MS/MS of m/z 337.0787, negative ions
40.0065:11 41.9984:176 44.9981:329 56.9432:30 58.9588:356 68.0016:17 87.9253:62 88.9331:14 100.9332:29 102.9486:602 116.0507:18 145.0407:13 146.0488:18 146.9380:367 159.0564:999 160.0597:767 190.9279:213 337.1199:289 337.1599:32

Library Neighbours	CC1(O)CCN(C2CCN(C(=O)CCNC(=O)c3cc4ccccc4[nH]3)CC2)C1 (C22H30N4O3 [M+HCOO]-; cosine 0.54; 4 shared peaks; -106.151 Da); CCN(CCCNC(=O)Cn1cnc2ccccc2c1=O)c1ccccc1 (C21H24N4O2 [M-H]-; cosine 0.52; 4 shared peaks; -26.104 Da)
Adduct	[M+Cl]-
Candidate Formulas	C24H14 (-0.8 ppm), C7H20FN6O2PS (+1.0 ppm), C16H18N2O2S (+1.3 ppm), C15H20ClFO3 (+2.6 ppm); 24 CHNOPSFCl formulas within 5 ppm
Formula	C16H18N2O2S
Fragments	159.0564 C9H7N2O-, 41.9984 CNO-
Diagnostic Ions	41.9984 = cyanate
Groups	alcohol, urea, benzene ring, thiophene
Smiles	O=C(NCc1cccs1)NCC1(O)CCc2ccccc21
Instrument	Orbitrap ID-X, MSn scans merged into one pseudo-MS2
Collision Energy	NCE 20/30/40/60 merged
